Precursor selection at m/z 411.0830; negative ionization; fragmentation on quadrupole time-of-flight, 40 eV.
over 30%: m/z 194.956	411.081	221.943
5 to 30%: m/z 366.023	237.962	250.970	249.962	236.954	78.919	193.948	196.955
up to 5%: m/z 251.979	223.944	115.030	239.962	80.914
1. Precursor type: [M-H]-
2. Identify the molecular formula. C20H21BrN4O
3. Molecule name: 5-bromo-N-{[2-(dimethylamino)-2,3-dihydro-1H-inden-2-yl]methyl}-1H-pyrrolo[2,3-b]pyridine-3-carboxamide
4. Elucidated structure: CN(C)C1(CNC(=O)c2c[nH]c3ncc(Br)cc23)Cc2ccccc2C1
